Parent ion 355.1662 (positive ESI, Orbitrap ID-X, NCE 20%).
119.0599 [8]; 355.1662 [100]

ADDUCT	[M+H]+
FORMULA	C21H18N6
PRECURSOR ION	C21H19N6+
SMILES	Nc1ccc(-c2nc(-c3ccc(N)cc3)nc(-c3ccc(N)cc3)n2)cc1
NAME	4,4',4''-(1,3,5-Triazine-2,4,6-triyl)trianiline
